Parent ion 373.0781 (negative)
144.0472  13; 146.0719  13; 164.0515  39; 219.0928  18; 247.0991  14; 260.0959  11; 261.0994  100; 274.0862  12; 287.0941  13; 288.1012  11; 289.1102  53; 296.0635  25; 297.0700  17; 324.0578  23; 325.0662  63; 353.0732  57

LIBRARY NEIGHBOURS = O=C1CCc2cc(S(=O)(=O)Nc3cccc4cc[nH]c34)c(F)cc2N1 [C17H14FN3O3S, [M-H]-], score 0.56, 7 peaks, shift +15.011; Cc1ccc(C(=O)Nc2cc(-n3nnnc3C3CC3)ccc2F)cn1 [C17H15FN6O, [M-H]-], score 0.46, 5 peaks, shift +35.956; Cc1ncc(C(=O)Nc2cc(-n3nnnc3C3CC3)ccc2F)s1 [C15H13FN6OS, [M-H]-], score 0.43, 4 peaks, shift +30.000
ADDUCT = [M-H]-
CANDIDATE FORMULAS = C17H15FN4O3S (+1.3 ppm), C12H10F4N8O2 (-2.4 ppm), C16H17ClF6O (-4.9 ppm), C17H24ClO3PS (-5.0 ppm); 153 CHNOPSFCl formulas within 10 ppm
FORMULA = C17H15FN4O3S
NEUTRAL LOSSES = FH (hydrogen fluoride) to 353.0732
RDBE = 12
SMILES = Cc1cc2cn[nH]c2cc1NS(=O)(=O)c1cc2c(cc1F)NC(=O)CC2
NAME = 7-fluoro-N-(5-methyl-1H-indazol-6-yl)-2-oxo-1,2,3,4-tetrahydroquinoline-6-sulfonamide
INSTRUMENT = Bruker timsTOF Pro 2
COLLISION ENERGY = 40 eV
CCS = 185.7
